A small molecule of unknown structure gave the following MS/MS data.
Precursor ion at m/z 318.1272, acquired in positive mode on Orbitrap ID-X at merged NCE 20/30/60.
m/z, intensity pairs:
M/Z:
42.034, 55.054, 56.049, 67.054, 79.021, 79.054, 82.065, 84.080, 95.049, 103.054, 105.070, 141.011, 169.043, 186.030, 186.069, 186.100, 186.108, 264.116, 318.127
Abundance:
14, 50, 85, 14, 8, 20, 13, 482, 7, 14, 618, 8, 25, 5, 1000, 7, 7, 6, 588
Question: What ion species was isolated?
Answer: [M+H]+
Question: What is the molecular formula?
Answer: C16H19N3O2S
Question: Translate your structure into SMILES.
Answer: Cc1cccc(CC(=O)N2CCC(Oc3nncs3)CC2)c1
